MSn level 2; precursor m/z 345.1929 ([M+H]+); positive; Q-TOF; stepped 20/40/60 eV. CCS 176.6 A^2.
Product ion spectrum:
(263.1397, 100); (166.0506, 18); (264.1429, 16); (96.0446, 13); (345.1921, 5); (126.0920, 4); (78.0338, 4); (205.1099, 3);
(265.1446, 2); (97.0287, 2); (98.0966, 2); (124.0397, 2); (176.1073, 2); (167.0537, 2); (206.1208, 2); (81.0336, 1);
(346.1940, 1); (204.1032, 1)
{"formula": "C18H24N4O3", "groups": "amide; piperidine; furan; pyrazole", "smiles": "CC(=O)NCc1ccc(C(=O)N2CCCCC2Cn2cc(C)cn2)o1"}
